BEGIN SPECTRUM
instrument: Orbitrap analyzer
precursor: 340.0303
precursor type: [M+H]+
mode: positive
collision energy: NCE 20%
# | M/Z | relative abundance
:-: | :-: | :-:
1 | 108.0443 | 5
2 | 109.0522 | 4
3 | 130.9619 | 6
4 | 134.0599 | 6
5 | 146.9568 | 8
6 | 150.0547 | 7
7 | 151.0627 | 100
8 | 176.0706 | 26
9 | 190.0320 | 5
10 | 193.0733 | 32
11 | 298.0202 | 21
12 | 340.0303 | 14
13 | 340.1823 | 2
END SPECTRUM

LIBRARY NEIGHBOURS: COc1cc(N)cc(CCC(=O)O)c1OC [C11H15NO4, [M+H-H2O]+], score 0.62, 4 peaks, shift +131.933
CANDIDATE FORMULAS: C14H13NO5S2 (-1.4 ppm), C10H10FNO11 (-2.3 ppm), C12H4F3N5O4 (+4.4 ppm), C8H9F4NO9 (+5.0 ppm); 50 CHNOPSFCl formulas within 5 ppm
FORMULA: C14H13NO5S2
PRECURSOR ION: C14H14NO5S2+
FRAGMENTS: 298.0202 C12H12NO4S2+, 193.0733 C10H11NO3+, 176.0706 C10H10NO2+, 151.0627 C8H9NO2+, 150.0547 C8H8NO2+, 146.9568 C4H3O2S2+, 134.0599 C8H8NO+, 130.9619 C4H3OS2+
GROUPS: ester, amide, sulfonamide, benzene ring, thiophene
SMILES: CC(=O)Oc1ccc(N(C(C)=O)S(=O)(=O)c2cccs2)cc1
